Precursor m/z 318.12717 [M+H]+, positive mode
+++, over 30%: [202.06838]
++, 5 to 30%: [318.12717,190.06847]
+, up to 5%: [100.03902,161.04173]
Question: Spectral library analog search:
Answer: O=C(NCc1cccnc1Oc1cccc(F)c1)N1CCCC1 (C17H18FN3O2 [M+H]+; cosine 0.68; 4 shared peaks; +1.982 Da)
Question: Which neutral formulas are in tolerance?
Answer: C16H19N3O2S (+0.3 ppm), C11H22F2NO5P (-1.5 ppm), C13H23ClF3NS (+2.2 ppm), C13H17F6NO (-4.9 ppm); 24 CHNOPSFCl formulas within 5 ppm
Question: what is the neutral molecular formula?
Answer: C16H19N3O2S
Question: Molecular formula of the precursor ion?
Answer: C16H20N3O2S+
Question: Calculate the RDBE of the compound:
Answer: 9
Question: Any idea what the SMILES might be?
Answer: CC(=O)NCC(=O)NCc1sc(-c2ccccc2C)nc1C
Question: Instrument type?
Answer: Orbitrap ID-X
Question: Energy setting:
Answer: NCE 20
